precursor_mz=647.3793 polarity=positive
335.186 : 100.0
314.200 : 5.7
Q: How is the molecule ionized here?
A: [2M+Na]+
Q: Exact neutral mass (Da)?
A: 312.1962
Q: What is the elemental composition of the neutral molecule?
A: C15H25FN4O2
Q: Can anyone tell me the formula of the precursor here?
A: C30H50F2N8NaO4+
Q: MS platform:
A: Bruker timsTOF Pro 2
Q: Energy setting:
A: stepped 20/40/60 eV
